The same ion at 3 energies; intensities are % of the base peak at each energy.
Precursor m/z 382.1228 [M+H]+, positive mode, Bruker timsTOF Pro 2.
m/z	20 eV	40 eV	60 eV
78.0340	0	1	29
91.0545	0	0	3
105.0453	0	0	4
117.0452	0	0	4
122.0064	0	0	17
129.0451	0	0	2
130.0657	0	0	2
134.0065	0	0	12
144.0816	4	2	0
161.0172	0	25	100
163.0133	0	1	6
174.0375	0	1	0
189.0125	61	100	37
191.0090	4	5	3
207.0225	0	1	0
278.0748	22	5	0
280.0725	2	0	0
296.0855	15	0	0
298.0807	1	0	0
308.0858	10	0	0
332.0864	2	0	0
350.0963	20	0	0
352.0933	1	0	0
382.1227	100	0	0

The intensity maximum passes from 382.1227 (C20H20N3O3S+) at low energy to 161.0172 (C8H5N2S+) at high energy.
MolecularFormula: C20H19N3O3S
Identify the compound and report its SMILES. COC(=O)CCN(C(=O)c1csc(-c2ccccn2)n1)c1ccccc1C
